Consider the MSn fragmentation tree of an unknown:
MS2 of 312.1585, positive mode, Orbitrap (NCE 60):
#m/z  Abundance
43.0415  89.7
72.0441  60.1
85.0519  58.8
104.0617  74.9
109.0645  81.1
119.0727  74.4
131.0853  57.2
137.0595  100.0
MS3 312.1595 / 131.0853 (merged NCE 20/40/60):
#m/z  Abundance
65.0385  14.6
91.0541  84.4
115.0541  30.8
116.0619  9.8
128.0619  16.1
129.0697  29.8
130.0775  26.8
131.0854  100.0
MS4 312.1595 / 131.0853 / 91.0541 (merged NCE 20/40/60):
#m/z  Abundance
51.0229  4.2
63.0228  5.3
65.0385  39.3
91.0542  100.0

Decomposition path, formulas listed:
C19H22NO3+, minus C9H11NO3 gives C10H11+, minus C3H4 gives C7H7+
State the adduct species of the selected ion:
[M+H]+
Top-ranked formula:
C19H21NO3
Compound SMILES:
COc1ccc(OCC(=O)N2CCC(c3ccccc3)C2)cc1
